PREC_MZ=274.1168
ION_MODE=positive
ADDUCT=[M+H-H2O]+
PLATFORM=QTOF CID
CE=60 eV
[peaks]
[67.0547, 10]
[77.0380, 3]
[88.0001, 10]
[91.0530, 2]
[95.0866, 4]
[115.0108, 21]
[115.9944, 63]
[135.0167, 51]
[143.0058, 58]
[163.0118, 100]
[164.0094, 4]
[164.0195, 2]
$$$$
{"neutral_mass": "291.1195", "candidate_formulas": "C12H16F3N3O2 (+2.2 ppm), C10H21N5OS2 (+4.6 ppm), C7H19F2N5O3S (+8.3 ppm); 21 CHNOPSFCl formulas within 10 ppm", "formula": "C12H16F3N3O2", "smiles": "O=C(NCC1CCCCC1O)c1nc[nH]c1C(F)(F)F"}
